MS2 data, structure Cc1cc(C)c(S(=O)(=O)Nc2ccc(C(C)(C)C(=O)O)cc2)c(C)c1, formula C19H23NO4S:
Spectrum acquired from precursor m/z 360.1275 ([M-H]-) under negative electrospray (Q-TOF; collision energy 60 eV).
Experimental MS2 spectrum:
Ion m/z,Rel. Int.,Annotation
91.043,100,C6H5N-
119.087,28,C9H11-
165.038,25,C9H9OS-
131.074,25,C9H9N-
210.129,22,
274.091,16,C15H16NO2S-
155.005,15,C6H5NO2S-
92.051,14,C6H6N-
